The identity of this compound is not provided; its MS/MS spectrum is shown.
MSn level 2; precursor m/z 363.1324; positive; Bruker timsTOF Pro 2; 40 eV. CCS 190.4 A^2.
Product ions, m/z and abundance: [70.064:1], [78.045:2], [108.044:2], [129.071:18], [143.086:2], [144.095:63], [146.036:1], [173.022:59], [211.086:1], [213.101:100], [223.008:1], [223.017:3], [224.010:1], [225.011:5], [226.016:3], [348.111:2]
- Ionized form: [M+Na]+
- Exact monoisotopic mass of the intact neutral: 340.1423
- What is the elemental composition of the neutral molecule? C19H20N2O4
- Resolved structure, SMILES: C1(NC(=O)c2cccc(OC)c2O)CC(C)N(c2ccccc2)C1=O
- Identify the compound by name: 2-hydroxy-3-methoxy-N-(5-methyl-2-oxo-1-phenylpyrrolidin-3-yl)benzamide
